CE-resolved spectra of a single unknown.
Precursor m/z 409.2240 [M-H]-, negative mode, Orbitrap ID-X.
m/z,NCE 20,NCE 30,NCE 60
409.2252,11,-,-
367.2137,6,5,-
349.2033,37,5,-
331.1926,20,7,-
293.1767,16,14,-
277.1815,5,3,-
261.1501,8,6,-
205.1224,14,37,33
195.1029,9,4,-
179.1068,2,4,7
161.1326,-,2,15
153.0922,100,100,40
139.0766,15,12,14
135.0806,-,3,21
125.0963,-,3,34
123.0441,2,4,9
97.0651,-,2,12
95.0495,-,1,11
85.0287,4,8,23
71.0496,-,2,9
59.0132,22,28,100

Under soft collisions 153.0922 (C9H13O2-) leads; under hard collisions 59.0132 (C2H3O2-) leads.
{"fragments": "349.2033 C20H29O5-; 331.1926 C20H27O4-; 293.1767 C17H25O4-; 205.1224 C13H17O2-; 161.1326 C12H17-; 153.0922 C9H13O2-; 139.0766 C8H11O2-; 135.0806 C9H11O-", "formula": "C22H34O7", "np_class": "Terpenoids; Diterpenoids", "name": "Isoforskolin", "smiles": "C=CC1(C)CC(=O)C2(O)C(C)(O1)C(O)C(OC(C)=O)C1C(C)(C)CCC(O)C12C", "reported_from": "Excoecaria cochinchinensis"}
